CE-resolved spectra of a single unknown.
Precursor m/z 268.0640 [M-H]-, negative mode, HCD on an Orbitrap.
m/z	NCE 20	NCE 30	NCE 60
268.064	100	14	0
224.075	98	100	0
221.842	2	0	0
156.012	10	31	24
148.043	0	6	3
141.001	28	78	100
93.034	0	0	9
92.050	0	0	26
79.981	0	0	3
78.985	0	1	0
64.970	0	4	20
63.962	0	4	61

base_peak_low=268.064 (C12H14NO4S-); base_peak_high=141.001 (C6H5O2S-)
1. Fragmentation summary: 224.075 C11H14NO2S-; 156.012 C6H6NO2S-; 141.001 C6H5O2S-; 92.050 C6H6N-; 64.970 HO2S-; 63.962 O2S-
2. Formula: C12H15NO4S
3. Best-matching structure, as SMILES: O=C(O)C1CCN(S(=O)(=O)c2ccccc2)CC1
